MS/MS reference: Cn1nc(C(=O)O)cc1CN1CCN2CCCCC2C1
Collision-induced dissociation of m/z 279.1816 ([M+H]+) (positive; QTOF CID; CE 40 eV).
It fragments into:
Mass	153.140	139.124	139.051	138.116	111.032	110.097	98.097	97.029	96.081	84.082
I(rel)	48	100	999	39	53	40	207	21	62	34
annotation	C9H17N2+	C8H15N2+	C6H7N2O2+	C8H14N2+	-	C7H12N+	C6H12N+	-	C6H10N+	C5H10N+
